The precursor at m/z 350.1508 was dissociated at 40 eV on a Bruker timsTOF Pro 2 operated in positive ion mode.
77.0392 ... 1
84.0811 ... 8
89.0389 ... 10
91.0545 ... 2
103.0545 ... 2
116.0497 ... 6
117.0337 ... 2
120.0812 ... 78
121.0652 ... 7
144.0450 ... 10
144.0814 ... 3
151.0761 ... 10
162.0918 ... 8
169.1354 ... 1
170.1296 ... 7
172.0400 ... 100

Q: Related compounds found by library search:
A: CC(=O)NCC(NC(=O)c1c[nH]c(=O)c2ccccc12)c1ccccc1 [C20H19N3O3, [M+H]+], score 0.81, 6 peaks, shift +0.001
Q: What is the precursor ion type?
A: [M+H]+
Q: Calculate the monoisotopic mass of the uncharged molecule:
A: 349.1426
Q: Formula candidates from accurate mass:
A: C20H19N3O3 (+2.5 ppm), C10H17F2N9O3 (+3.7 ppm), C11H24N7O2PS (-4.2 ppm); 65 CHNOPSFCl formulas within 10 ppm
Q: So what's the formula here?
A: C20H19N3O3
Q: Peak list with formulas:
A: 172.0400 C10H6NO2+, 162.0918 C10H12NO+, 144.0450 C9H6NO+, 120.0812 C8H10N+, 89.0389 C7H5+
Q: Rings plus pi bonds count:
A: 13
Q: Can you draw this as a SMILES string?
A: CC(=O)Nc1ccc(CCNC(=O)c2ccc(-c3cnco3)cc2)cc1
Q: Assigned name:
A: N-[2-(4-acetamidophenyl)ethyl]-4-(1,3-oxazol-5-yl)benzamide
